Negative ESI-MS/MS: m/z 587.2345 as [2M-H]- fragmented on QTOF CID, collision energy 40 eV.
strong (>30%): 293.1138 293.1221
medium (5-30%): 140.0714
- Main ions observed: 293.1138 C14H17N2O5-; 140.0714 C7H10NO2-
- Fragment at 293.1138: C14H17N2O5-
- What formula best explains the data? C14H18N2O5
- Unsaturation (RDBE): 7
- Structural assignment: O(CC(=O)N1C2CCC(C2)C1C(=O)O)Cc1cc(C)on1
